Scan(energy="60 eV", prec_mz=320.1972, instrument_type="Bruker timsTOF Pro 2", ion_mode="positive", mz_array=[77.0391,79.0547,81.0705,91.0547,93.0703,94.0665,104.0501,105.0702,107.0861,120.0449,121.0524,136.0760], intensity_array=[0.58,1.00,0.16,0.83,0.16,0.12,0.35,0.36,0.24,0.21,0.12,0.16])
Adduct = [M+H]+
Neutral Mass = 319.1896
Formula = C17H25N3O3
Rdbe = 7
Groups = alcohol; methoxy; urea; pyridine; piperidine
Smiles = COc1ncccc1CCNC(=O)N1CC2CCC1C(CO)C2
